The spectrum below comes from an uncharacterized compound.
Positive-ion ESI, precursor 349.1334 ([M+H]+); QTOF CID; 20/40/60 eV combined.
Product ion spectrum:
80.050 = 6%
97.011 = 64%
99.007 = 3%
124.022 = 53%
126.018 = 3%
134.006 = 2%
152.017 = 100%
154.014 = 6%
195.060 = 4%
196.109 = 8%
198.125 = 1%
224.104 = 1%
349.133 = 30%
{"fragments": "196.109 C9H14N3O2+; 152.017 C7H6NOS+; 124.022 C6H6NS+", "formula": "C16H20N4O3S", "smiles": "C1CC1c1ncsc1C(=O)N1CCOC(c2nnc(C(C)C)o2)C1"}
